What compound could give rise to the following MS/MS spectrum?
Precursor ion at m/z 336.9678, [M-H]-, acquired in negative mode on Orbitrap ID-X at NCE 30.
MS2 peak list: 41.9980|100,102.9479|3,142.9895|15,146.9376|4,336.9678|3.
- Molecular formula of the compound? C9H11IN2O4
- Elucidated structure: O=c1[nH]c(=O)n(C2CCC(CO)O2)cc1I
